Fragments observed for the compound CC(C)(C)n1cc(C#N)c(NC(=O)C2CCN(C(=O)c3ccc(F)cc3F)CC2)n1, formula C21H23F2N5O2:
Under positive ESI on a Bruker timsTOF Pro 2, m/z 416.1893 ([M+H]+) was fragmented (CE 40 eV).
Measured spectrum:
[(141.0152 | 100), (224.0885 | 39), (252.0833 | 8), (360.1268 | 3), (170.0413 | 3)]
CCS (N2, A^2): 199.1
